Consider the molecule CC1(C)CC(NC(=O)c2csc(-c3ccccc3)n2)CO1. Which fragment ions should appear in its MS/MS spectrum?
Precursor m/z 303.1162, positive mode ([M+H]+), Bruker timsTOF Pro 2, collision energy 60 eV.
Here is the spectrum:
77.039: 8%
79.055: 7%
81.070: 10%
84.975: 4%
89.039: 6%
104.050: 3%
116.050: 47%
121.011: 3%
128.050: 10%
133.011: 21%
160.022: 100%
188.017: 57%
CCS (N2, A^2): 172.5
